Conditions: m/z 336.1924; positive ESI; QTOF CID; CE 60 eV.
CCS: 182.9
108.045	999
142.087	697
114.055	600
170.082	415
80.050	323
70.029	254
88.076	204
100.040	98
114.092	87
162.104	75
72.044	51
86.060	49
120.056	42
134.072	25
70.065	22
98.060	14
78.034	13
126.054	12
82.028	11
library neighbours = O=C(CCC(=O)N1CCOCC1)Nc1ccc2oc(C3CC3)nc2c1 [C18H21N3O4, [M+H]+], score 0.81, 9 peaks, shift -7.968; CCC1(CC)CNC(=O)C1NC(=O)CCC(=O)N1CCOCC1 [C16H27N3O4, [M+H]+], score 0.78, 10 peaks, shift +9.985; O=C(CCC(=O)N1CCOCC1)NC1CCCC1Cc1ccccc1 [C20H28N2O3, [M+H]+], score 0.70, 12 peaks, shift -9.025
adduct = [M+H]+
formula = C17H25N3O4
smiles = CC(C)Oc1ccc(CNC(=O)CCC(=O)N2CCOCC2)cn1
